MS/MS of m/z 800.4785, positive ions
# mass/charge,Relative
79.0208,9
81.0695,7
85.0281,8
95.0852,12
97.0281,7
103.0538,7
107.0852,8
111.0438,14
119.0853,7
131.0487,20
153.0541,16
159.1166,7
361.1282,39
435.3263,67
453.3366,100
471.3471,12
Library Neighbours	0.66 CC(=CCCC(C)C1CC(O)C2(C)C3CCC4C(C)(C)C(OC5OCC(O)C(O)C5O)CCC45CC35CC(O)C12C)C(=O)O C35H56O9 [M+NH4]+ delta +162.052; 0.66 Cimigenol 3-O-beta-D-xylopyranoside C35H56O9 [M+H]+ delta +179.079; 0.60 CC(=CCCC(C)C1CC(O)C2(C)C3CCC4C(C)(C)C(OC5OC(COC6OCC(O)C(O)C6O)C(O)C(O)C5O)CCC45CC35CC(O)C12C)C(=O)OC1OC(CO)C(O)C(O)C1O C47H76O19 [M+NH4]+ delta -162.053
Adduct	[M+NH4]+
Formula	C41H66O14
Smiles	CC(=CCCC(C)C1CC(O)C2(C)C3CCC4C(C)(C)C(OC5OCC(O)C(O)C5OC5OC(CO)C(O)C(O)C5O)CCC45CC35CC(O)C12C)C(=O)O
Instrument	Orbitrap ID-X
Collision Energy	stepped or merged NCE 15/20/60
